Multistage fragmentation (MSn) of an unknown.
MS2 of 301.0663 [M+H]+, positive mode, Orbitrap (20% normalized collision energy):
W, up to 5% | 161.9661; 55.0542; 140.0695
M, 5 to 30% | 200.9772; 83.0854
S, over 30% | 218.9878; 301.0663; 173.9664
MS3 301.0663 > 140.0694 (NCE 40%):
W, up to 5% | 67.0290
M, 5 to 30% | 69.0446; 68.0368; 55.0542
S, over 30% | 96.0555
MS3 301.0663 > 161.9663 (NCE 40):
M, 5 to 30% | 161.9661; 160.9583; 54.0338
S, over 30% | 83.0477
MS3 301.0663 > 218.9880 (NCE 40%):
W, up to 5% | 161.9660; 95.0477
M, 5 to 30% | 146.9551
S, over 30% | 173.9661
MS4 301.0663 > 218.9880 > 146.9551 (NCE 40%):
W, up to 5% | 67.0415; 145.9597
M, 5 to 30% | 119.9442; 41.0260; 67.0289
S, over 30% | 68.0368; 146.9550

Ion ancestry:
C11H18BrN4O+ -(C6H10Br)-> C5H8N4O+
C11H18BrN4O+ -(C8H13NO)-> C3H5BrN3+
C11H18BrN4O+ -(C6H10)-> C5H8BrN4O+ -(C2H4N2O)-> C3H4BrN2+
Formula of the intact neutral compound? C11H17BrN4O
Write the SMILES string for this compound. Nc1nn(CC(=O)NC2CCCCC2)cc1Br
